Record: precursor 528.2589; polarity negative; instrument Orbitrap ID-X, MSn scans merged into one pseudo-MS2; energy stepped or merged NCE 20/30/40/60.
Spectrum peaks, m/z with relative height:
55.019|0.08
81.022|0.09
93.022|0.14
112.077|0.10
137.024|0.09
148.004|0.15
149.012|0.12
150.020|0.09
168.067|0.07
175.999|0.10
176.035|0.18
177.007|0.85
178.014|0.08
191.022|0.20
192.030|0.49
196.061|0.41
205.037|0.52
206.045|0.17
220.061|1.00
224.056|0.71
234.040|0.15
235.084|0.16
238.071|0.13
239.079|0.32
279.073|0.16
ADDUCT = [M-H]-
PRECURSOR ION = C29H38NO8-
FORMULA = C29H39NO8
RDBE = 11
CLASS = Amino acids, peptides, and analogues
GROUPS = carboxylic acid; lactam; phenol; methoxy; benzene ring; prenyl
SMILES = COc1cc2c(c(O)c1OCC=C(C)CCC=C(C)CCC=C(C)C)CN(C(CCC(=O)O)C(=O)O)C2=O
